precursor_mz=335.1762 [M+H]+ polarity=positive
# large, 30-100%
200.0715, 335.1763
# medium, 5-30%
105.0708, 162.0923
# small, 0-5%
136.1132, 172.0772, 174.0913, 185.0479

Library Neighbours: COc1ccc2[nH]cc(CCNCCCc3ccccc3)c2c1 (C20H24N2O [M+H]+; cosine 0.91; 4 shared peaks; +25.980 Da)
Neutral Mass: 334.1681
Formula: C21H22N2O2
Smiles: COc1ccccc1-c1c[nH]cc1C(=O)N(C)CCc1ccccc1
Name: 4-(2-methoxyphenyl)-N-methyl-N-(2-phenylethyl)-1H-pyrrole-3-carboxamide
Instrument: Bruker timsTOF Pro 2
Collision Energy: 20 eV
Ccs: 177.5
